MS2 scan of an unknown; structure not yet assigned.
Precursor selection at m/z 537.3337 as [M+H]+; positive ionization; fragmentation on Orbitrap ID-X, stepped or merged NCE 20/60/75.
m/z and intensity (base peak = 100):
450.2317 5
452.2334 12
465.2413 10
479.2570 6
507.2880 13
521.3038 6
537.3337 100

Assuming [M+H]+, subtracting the adduct gives 537.3337 - 1.0073 = 536.3264 Da for the neutral.
Elemental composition C33H40N6O (+0.1 ppm, RDBE 17), picked from 82 formulas within 5 ppm.
Fragment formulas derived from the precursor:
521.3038 C32H37N6O+, loss of CH4
507.2880 C31H35N6O+, loss of C2H6
479.2570 C29H31N6O+, loss of C4H10
465.2413 C28H29N6O+, loss of C5H12
452.2334 C27H28N6O+, loss of C6H13
450.2317 C28H28N5O+, loss of C5H13N
This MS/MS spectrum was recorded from CN1CCN(c2ccc3nc(-c4ccc5nc(-c6cc(C(C)(C)C)c(O)c(C(C)(C)C)c6)[nH]c5c4)[nH]c3c2)CC1, which has the formula C33H40N6O.
